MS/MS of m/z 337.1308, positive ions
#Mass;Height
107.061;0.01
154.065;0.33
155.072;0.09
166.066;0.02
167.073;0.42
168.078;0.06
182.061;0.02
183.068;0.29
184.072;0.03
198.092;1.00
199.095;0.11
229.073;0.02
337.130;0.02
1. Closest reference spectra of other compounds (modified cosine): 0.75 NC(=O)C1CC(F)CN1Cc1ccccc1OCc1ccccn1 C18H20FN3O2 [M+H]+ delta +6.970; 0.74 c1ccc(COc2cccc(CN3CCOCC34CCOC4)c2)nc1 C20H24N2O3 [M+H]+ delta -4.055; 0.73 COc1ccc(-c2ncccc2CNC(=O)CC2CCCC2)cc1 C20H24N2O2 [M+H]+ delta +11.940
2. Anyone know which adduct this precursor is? [M+H]+
3. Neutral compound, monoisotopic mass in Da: 336.1222
4. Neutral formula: C18H16N4O3
5. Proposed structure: COc1ccccc1C(NC(=O)c1ccc(=O)[nH]n1)c1ccccn1
6. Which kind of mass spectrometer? Bruker timsTOF Pro 2
7. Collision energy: stepped 20/40/60 eV
